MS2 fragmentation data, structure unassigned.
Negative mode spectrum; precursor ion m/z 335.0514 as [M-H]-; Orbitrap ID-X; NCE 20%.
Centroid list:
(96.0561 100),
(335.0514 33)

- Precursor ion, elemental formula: C14H16BrN4O-
- Major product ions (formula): 96.0561 C4H6N3-
- Propose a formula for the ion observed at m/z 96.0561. C4H6N3-
- Deduce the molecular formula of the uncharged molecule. C14H17BrN4O
- In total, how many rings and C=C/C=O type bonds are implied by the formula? 8
- Substructures: amide; benzene ring; aryl bromide
- Propose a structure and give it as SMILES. N(CC(C)n1nc(C)nc1C)C(=O)c1cccc(Br)c1
